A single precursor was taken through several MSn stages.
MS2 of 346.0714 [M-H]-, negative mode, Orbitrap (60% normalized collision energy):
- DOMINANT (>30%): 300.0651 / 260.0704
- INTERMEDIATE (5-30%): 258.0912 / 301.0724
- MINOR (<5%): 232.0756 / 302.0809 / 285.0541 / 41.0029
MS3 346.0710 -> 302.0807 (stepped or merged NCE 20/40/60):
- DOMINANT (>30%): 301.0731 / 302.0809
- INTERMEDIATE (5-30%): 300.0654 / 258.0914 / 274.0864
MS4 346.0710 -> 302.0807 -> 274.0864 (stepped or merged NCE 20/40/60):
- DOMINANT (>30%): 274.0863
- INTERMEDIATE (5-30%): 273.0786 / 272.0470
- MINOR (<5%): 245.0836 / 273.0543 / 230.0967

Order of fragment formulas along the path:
C20H12NO5- -(CO2)-> C19H12NO3- -(CO)-> C18H12NO2-
Question: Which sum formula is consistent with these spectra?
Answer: C20H13NO5
Question: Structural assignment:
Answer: Nc1ccc2c(c1)C(=O)OC21c2ccc(O)cc2Oc2cc(O)ccc21
Question: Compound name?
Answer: 5-Aminofluorescein
